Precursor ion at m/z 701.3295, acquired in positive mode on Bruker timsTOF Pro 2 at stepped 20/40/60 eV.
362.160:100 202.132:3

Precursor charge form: [2M+Na]+. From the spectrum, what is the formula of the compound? C18H21N5O2. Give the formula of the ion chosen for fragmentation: C36H42N10NaO4+. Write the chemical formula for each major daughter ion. 362.160 C18H21N5NaO2+. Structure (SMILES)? C(c1nccn1C)C1CCCN(C(=O)c2cc(-c3ccco3)[nH]n2)C1. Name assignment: 1-[5-(furan-2-yl)-1H-pyrazole-3-carbonyl]-3-[(1-methyl-1H-imidazol-2-yl)methyl]piperidine.
